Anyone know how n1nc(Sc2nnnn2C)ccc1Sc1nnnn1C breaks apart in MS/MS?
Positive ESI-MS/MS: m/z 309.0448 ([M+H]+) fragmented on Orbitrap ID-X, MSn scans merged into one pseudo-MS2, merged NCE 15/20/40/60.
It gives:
(45.9745 25)
(55.0290 47)
(63.9435 22)
(79.0290 25) <C4H3N2+>
(87.0010 58)
(165.0229 100)
(198.0027 34)
